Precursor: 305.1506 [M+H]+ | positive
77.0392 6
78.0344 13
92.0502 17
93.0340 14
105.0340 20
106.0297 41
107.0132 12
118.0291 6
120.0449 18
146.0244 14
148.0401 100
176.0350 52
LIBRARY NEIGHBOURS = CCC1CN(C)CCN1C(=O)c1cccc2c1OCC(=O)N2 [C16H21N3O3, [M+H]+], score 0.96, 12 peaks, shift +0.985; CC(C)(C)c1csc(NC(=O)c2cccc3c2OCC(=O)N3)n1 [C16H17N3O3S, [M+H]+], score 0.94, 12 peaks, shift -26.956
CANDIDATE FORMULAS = C16H20N2O4 (+3.3 ppm), C10H22F2N2O6 (-4.2 ppm), C14H17FN6O (-4.8 ppm); 31 CHNOPSFCl formulas within 10 ppm
FORMULA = C16H20N2O4
FRAGMENTS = 176.0350 C9H6NO3+; 148.0401 C8H6NO2+; 106.0297 C6H4NO+
GROUPS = amide, lactam, alcohol, benzene ring, piperidine
SMILES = C1(=O)COc2c(cccc2C(=O)N2CCC(CO)CC2C)N1
NAME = 8-[(2S,4S)-4-(hydroxymethyl)-2-methylpiperidine-1-carbonyl]-3,4-dihydro-2H-1,4-benzoxazin-3-one
INSTRUMENT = Bruker timsTOF Pro 2
COLLISION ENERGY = 60 eV
CCS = 170.4
